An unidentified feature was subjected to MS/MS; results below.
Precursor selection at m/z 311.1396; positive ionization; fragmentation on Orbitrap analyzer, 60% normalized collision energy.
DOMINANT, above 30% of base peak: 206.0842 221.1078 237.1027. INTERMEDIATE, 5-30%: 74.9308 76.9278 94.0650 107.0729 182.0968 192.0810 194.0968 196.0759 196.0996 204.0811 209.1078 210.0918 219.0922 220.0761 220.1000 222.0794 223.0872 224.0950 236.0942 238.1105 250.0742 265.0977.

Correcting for [M+H]+, the parent compound comes out at 311.1396 - 1.0073 = 310.1323 Da.
Against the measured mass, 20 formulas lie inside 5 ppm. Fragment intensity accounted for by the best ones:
C9H20FN6O3P +1.5 ppm, 74%
C18H18N2O3 +1.9 ppm, 96%
C8H16F2N8O3 +3.2 ppm, 93%
C10H22N4O5S +4.0 ppm, 90%
Coverage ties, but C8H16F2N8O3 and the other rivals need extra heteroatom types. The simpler C18H18N2O3 is right (+1.9 ppm; RDBE 11).
Going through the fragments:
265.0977 C16H13N2O2+, loss of ethanol (C2H6O)
238.1105 C15H14N2O+, loss of C3H5O2
237.1027 C15H13N2O+, loss of C3H6O2 (methyl acetate or propionic acid)
224.0950 C14H12N2O+, loss of C4H7O2
223.0872 C14H11N2O+, loss of C4H8O2
221.1078 C15H13N2+, loss of C3H6O3
220.0761 C15H10NO+, loss of C3H9NO2
209.1078 C14H13N2+, loss of C4H6O3
206.0842 C14H10N2+, loss of C4H9O3
Fragment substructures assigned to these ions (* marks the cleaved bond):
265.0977 *C(=O)c1c(C)[nH]c(C=C2C(=O)Nc3ccccc32)c1C
238.1105 *c1c(C)[nH]c(C=C2C(=O)Nc3ccccc32)c1C
237.1027 *c1c(C)[nH]c(C=C2C(=O)Nc3ccccc32)c1C
The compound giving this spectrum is VEGF Receptor 2 Kinase Inhibitor I, C18H18N2O3, SMILES CCOC(=O)c1c(C)[nH]c(C=C2C(=O)Nc3ccccc32)c1C.
